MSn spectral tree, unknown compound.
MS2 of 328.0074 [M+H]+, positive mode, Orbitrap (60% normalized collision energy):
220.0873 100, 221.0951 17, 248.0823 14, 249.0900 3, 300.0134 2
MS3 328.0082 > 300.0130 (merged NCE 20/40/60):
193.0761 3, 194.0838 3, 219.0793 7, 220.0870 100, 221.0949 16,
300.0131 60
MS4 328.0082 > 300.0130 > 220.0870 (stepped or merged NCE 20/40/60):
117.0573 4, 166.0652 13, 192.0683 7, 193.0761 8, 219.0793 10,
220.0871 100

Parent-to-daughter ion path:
C15H11BrN3O+ -(CO)-> C14H11BrN3+ -(BrH)-> C14H10N3+
Formula: C15H10BrN3O
Superclass/class: Indoles
Annotated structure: O=C1Cc2c([nH]c3ccc(Br)cc23)-c2ncccc2N1
Compound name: 1-Azakenpaullone
